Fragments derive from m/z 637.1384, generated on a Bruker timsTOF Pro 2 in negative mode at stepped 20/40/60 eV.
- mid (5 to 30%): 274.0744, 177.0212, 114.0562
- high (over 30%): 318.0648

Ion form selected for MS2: [2M-H]-. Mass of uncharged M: 319.0724. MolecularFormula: C15H14ClN3O3. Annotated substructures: carboxylic acid, amide, benzene ring, pyrrolidine, pyrazole, aryl chloride. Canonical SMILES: C1(C(=O)O)CCN(C(=O)c2c[nH]nc2-c2cccc(Cl)c2)C1. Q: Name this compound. 1-[3-(3-chlorophenyl)-1H-pyrazole-4-carbonyl]pyrrolidine-3-carboxylic acid.
